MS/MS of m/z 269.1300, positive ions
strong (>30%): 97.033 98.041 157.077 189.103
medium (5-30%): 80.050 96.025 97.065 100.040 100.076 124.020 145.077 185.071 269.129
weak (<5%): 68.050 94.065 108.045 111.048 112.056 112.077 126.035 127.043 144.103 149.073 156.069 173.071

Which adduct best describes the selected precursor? [M+H]+
Possible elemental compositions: C13H17FN2O3 (+1.5 ppm), C13H20ClF3 (+8.1 ppm), C21H16 (-9.2 ppm); 20 CHNOPSFCl formulas within 10 ppm
Formula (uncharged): C13H17FN2O3
What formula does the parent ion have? C13H18FN2O3+
Which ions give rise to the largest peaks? 124.020 C6H3FNO+, 100.076 C5H10NO+, 98.041 C5H5FN+, 97.033 C5H4FN+, 80.050 C5H6N+
Calculate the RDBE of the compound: 6
List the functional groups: amide; methoxy; pyridine; pyrrolidine; aryl fluoride
Which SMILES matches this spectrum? COCC1CC(OC)CN1C(=O)c1ccncc1F
Instrument: Bruker timsTOF Pro 2
CE: 40 eV
Collision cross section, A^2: 160.6
